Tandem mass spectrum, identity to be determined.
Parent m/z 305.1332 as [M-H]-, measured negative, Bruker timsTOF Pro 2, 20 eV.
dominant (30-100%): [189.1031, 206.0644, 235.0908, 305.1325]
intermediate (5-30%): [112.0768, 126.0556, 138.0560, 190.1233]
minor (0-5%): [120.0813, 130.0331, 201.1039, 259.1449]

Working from [M-H]-: M = 305.1332 + 1.0073 = 306.1405 Da.
We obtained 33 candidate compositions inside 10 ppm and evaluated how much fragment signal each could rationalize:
C10H21F3N2O5 +0.7 ppm, 65%
C16H22N2O2S +0.9 ppm, 96%
C11H23ClN6S +3.7 ppm, 84%
C9H19FN8OS +5.9 ppm, 92%
Fragment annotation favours C16H22N2O2S, with a +0.9 ppm error and RDBE of 7.
Diagnostic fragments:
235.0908 C12H15N2OS-, loss of C4H6O
206.0644 C11H12NOS-, loss of C5H9NO
189.1031 C11H13N2O-, loss of C5H8OS
138.0560 C7H8NO2-, loss of C9H13NS
126.0556 C6H8NO2-, loss of C10H13NS
120.0813 C8H10N-, loss of C8H11NO2S
112.0768 C6H10NO-, loss of C10H11NOS
Pieces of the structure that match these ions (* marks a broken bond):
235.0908 *N1CSCC1C(=O)Nc1cccc(C)c1C
206.0644 *SCC(*)C(=O)Nc1cccc(C)c1C
120.0813 *Nc1cccc(C)c1C
The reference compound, Cc1cccc(NC(=O)C2CSCN2C(=O)C(C)C)c1C, has the formula C16H22N2O2S.
